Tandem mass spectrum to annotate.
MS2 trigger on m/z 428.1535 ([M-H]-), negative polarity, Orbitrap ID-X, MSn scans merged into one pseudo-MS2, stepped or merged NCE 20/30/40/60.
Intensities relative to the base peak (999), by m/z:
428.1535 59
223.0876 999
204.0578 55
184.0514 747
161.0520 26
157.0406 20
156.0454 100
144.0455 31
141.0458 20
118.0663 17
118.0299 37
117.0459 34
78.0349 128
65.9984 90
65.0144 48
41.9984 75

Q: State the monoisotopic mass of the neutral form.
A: 429.1601
Q: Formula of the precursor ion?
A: C24H19FN5O2-
Q: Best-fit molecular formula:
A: C24H20FN5O2
Q: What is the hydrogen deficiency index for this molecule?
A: 17
Q: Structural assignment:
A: CC(NC(=O)c1cn[nH]c1-c1ccccc1F)c1ccc(NC(=O)c2ccncc2)cc1
